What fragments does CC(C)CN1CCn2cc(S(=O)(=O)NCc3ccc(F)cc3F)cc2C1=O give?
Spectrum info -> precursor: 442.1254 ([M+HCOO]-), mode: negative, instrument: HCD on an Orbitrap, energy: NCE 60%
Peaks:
282.092 : 0.047 "C12H16N3O3S-", 255.081 : 0.215, 254.073 : 0.101, 206.106 : 0.024, 191.119 : 1.000 "C11H15N2O-", 190.111 : 0.100 "C11H14N2O-", 157.008 : 0.102, 113.021 : 0.522 "C6H3F2-", 93.015 : 0.219 "C6H2F-", 77.966 : 0.027 "NO2S-", 66.035 : 0.030 "C4H4N-", 64.970 : 0.054 "HO2S-", 44.998 : 0.087
